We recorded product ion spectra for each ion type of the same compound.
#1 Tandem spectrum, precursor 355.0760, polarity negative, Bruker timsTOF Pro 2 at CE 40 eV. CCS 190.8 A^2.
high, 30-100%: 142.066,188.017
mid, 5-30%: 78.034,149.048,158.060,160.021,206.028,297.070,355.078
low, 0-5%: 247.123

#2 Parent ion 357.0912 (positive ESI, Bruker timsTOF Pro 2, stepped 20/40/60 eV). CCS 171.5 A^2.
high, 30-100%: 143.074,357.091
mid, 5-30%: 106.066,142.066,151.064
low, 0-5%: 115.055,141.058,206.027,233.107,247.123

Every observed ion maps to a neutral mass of 356.0833 from 355.0760 as [M-H]-; 356.0839 from 357.0912 as [M+H]+.
1. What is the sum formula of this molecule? C18H16N2O4S
2. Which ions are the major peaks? from the [M+H]+ precursor, 151.064 C8H9NO2+; 143.074 C10H9N+; 142.066 C10H8N+; 106.066 C7H8N+
3. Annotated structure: Cc1ccc2ncccc2c1S(=O)(=O)Nc1ccc(CC(=O)O)cc1
